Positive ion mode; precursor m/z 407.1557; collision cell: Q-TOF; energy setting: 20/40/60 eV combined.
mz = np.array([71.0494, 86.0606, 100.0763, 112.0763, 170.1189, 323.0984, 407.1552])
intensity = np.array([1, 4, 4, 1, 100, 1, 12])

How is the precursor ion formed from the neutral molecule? [M+H]+
Molecular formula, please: C19H23FN4O3S
Peak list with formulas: 170.1189 C9H16NO2+, 100.0763 C5H10NO+, 86.0606 C4H8NO+
Name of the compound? 5-({1,8-dioxa-4-azaspiro[5.5]undecan-4-yl}methyl)-N-[(4-fluorophenyl)methyl]-1,3,4-thiadiazole-2-carboxamide
Suggested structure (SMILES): N1(Cc2nnc(C(=O)NCc3ccc(F)cc3)s2)CCOC2(CCCOC2)C1
